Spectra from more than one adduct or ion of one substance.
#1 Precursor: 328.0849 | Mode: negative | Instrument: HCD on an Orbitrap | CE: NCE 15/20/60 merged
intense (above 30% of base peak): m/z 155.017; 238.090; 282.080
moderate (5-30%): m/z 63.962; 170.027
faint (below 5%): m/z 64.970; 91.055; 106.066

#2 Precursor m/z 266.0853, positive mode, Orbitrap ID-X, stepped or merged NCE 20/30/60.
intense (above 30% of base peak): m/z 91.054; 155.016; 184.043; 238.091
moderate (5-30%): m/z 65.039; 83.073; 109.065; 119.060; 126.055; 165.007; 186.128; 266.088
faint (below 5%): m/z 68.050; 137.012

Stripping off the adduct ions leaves 283.0867 from 328.0849 as [M+HCOO]-, 283.0886 from 266.0853 as [M+H-H2O]+.
Question: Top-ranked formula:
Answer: C13H17NO4S
Question: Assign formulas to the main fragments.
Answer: from the [M+H-H2O]+ precursor, 238.091 C12H16NO2S+, 184.043 C8H10NO2S+, 155.016 C7H7O2S+, 91.054 C7H7+, 83.073 C5H9N+
Question: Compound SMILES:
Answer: Cc1ccc(S(=O)(=O)N2CCCC(C(=O)O)C2)cc1
